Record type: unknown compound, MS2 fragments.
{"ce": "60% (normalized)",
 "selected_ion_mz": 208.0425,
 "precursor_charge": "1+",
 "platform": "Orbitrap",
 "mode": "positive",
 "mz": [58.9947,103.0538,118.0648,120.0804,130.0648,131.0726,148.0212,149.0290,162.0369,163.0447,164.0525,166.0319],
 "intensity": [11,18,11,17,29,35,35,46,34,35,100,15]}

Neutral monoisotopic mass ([M+H]+): 208.0425 - 1.0073 = 207.0352 Da
Even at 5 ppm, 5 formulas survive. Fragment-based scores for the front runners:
C10H9NO2S -0.9 ppm, 100%
C4H8F3NO5 -1.1 ppm, 18%
C8H3F2N5 -2.1 ppm, 0%
C5H10ClN5S +3.3 ppm, 7%
C7H7F2NO4 +4.4 ppm, 0%
m/z 164.0525: C9H10NS+ (C10H9NO2S); unassigned (C4H8F3NO5).
Best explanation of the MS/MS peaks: C10H9NO2S (-0.9 ppm, RDBE 7).
Diagnostic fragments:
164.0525 C9H10NS+, loss of carbon dioxide (CO2)
163.0447 C9H9NS+, loss of CHO2
162.0369 C9H8NS+, loss of formic acid (or H2O + CO) (CH2O2)
149.0290 C8H7NS+, loss of C2H3O2
148.0212 C8H6NS+, loss of C2H4O2
Fragments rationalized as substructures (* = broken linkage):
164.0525 *c1sc2nc(C)ccc2c1C
163.0447 *c1sc2nc(C)ccc2c1C
162.0369 *c1sc2nc(C)ccc2c1C
Match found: C10H9NO2S / Cc1ccc2c(C)c(C(=O)O)sc2n1
